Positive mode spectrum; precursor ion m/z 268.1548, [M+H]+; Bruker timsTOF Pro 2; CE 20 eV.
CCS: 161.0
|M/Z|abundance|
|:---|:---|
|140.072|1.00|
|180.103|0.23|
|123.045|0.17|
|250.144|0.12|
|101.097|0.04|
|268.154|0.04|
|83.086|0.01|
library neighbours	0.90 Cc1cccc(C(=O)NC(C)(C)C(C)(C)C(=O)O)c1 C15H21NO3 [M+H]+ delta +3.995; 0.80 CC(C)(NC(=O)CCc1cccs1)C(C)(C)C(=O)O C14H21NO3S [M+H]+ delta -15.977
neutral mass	267.1471
formula	C14H21NO4
smiles	CCc1ccc(C(=O)NC(C)(C)C(C)(C)C(=O)O)o1
